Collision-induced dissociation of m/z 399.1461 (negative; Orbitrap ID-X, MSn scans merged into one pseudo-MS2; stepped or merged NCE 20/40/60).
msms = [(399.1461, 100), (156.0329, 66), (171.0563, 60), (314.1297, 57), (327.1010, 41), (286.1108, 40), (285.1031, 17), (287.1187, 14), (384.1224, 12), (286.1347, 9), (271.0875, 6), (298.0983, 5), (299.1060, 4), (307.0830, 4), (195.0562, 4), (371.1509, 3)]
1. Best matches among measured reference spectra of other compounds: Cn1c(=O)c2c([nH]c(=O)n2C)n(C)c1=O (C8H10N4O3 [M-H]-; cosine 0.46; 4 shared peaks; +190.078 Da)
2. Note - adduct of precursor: [M-H]-
3. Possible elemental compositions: C23H20N4O3 (-0.4 ppm), C13H29N4O6PS (-2.9 ppm), C10H25ClN10O3S (+3.4 ppm), C11H23F2N8O4P (-3.5 ppm), C14H28N2O9S (+4.6 ppm); 69 CHNOPSFCl formulas within 5 ppm
4. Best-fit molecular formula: C23H20N4O3
5. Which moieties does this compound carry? lactam; benzene ring; pyrimidine
6. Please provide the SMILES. CN1C(=O)C(c2c(-c3ccccc3)[nH]c3c2c(=O)n(C)c(=O)n3C)c2ccccc21
